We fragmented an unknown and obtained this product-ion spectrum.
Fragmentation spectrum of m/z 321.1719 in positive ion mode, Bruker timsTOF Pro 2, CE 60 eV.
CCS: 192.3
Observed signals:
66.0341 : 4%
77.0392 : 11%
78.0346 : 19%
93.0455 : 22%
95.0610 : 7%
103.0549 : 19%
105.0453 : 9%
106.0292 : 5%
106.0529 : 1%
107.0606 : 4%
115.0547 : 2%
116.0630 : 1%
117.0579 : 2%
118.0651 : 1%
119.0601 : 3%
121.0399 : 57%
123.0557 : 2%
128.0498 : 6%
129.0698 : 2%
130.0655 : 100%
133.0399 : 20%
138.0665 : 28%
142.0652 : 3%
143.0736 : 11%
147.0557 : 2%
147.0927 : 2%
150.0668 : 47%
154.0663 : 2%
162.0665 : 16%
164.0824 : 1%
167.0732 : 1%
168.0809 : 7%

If [M+H]+ is correct, the neutral compound is 321.1719 - 1.0073 = 320.1646 Da.
29 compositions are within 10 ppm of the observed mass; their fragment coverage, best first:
C16H21FN4O2 -0.7 ppm, 100%
C19H20N4O +2.8 ppm, 100%
C16H24N4OS -7.7 ppm, 100%
C17H25N2O2P -2.3 ppm, 78%
Parsimony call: C19H20N4O (+2.8 ppm, RDBE 12) beats C16H21FN4O2, which covers the fragments equally but needs more heteroatom kinds.
Explained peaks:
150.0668 C7H8N3O+, loss of C12H13N
138.0665 C6H8N3O+, loss of C13H13N
133.0399 C7H5N2O+, loss of C12H16N2
130.0655 C9H8N+, loss of C10H13N3O
121.0399 C6H5N2O+, loss of C13H16N2
93.0455 C5H5N2+, loss of C14H16N2O
78.0346 C5H4N+, loss of C14H17N3O
Bond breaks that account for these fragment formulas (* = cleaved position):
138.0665 *NC(=O)c1ccc(N*)nc1
130.0655 *Cc1cc2ccccc2[nH]1
93.0455 *Nc1ccc(*)cn1
78.0346 *c1ccc(*)nc1
Best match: O=C(NCc1cc2ccccc2[nH]1)c1ccc(NCC2CC2)nc1 [C19H20N4O]
